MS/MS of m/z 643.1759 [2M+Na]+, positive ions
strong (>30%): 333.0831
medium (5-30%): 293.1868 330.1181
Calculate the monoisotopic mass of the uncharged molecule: 310.0922
Proposed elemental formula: C13H18N4OS2
Instrument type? Bruker timsTOF Pro 2
CE: 20 eV
CCS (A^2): 243.0
